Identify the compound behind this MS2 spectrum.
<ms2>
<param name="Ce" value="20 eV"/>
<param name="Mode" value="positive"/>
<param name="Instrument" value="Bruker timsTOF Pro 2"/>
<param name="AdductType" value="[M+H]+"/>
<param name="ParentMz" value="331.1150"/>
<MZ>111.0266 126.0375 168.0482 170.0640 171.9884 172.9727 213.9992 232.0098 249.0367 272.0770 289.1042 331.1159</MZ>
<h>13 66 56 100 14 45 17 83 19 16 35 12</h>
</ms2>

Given [M+H]+, one obtains M = 331.1150 - 1.0073 = 330.1077 Da.
For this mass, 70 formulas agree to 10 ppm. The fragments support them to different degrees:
C14H22N2O3S2 +1.6 ppm, 100%
C8H23N6O2PS2 +4.8 ppm, 78%
C11H20F2N2O5S +4.9 ppm, 88%
C14H22N2O3S2 accounts for the largest share of fragment intensity and is selected (+1.6 ppm, RDBE 5).
Explained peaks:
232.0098 C8H10NO3S2+, loss of C6H13N
172.9727 C6H5O2S2+, loss of C8H18N2O
170.0640 C8H12NOS+, loss of C6H11NO2S
168.0482 C8H10NOS+, loss of C6H13NO2S
126.0375 C6H8NS+, loss of C8H15NO3S
With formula C14H22N2O3S2, the structure that explains the spectrum is C1CCC(CNS(=O)(=O)c2ccc(CCNC(C)=O)s2)C1.
